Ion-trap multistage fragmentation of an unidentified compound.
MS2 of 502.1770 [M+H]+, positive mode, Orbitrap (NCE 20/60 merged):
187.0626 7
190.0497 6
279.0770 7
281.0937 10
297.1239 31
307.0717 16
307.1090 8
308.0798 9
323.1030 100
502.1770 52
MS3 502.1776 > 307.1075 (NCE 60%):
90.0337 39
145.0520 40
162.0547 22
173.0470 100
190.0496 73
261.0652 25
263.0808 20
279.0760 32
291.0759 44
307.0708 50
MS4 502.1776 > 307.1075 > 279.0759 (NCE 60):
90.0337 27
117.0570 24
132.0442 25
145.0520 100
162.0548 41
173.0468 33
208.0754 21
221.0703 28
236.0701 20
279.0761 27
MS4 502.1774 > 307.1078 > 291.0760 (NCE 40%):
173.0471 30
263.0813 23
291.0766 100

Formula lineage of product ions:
C28H25FN3O5+ -(C10H10FNO2)-> C18H15N2O3+ -(C2H4)-> C16H11N2O3+
C28H25FN3O5+ -(C10H10FNO2)-> C18H15N2O3+ -(CH4)-> C17H11N2O3+
Question: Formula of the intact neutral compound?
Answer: C28H24FN3O5
Question: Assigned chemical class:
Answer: Organic oxygen compounds > Organooxygen compounds > Ethers
Question: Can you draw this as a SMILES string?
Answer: COc1cc2nccc(Oc3ccc(NC(=O)C4(C(=O)Nc5ccc(F)cc5)CC4)cc3)c2cc1OC
Question: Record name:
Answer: Cabozantinib
